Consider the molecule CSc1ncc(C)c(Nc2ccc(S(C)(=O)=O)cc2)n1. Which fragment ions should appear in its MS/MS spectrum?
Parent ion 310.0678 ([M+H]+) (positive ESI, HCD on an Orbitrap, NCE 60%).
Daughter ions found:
TALL [> 30 %]: 158.084 231.082
MEDIUM [5–30 %]: 74.006 183.079 216.059 230.075 237.069 263.072
